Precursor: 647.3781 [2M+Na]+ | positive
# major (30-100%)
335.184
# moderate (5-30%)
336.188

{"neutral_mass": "312.1950", "formula": "C18H24N4O", "fragments": "335.184 C18H24N4NaO+", "instrument": "Bruker timsTOF Pro 2", "collision_energy": "40 eV", "ccs": "257.3"}
